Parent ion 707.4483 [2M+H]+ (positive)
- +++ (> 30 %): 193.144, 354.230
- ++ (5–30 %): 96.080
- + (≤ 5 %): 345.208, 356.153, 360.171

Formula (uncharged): C20H27N5O. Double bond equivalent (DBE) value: 10. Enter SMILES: C(C(=O)N1c2ccccc2CC1C)N1CCC(c2nncn2CC)CC1. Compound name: 2-[4-(4-ethyl-4H-1,2,4-triazol-3-yl)piperidin-1-yl]-1-(2-methyl-2,3-dihydro-1H-indol-1-yl)ethan-1-one. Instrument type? Bruker timsTOF Pro 2. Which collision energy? stepped 20/40/60 eV. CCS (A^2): 258.5.
